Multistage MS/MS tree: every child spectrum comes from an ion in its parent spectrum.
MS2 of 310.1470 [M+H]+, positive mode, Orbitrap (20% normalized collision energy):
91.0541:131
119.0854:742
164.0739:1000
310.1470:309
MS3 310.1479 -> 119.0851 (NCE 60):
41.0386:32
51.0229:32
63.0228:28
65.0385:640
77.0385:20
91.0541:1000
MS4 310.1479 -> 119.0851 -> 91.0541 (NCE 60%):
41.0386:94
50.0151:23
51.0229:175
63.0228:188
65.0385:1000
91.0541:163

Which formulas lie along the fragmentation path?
C16H24NO3S+ -(C7H13NO3S)-> C9H11+ -(C2H4)-> C7H7+
1. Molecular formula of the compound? C16H23NO3S
2. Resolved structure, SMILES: CCC(C(=O)N1CCC(S(C)(=O)=O)CC1)c1ccccc1
